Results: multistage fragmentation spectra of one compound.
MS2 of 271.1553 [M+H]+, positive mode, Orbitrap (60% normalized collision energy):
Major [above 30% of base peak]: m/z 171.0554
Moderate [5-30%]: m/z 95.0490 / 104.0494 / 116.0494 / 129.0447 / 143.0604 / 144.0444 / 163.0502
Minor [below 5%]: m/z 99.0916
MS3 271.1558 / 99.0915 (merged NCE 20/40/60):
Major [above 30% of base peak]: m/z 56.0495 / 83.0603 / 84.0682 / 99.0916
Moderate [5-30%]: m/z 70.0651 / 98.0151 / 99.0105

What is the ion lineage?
C15H19N4O+, minus C10H8N2O gives C5H11N2+
{"formula": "C15H18N4O", "smiles": "CC1CN(C(=O)c2cnn(-c3ccccc3)c2)CCN1"}
